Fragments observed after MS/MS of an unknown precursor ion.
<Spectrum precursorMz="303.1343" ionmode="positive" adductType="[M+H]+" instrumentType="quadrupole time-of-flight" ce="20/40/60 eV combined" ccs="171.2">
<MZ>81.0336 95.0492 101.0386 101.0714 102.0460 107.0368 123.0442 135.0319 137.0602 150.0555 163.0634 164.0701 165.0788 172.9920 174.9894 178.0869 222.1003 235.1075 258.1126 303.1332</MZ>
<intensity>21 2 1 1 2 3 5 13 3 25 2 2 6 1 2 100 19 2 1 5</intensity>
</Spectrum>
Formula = C16H18N2O4
Rdbe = 9
Groups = amide, methoxy, aniline nitrogen, benzene ring, furan
Smiles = c12cc(OC)ccc1OCCN2CC(=O)NCc1ccco1
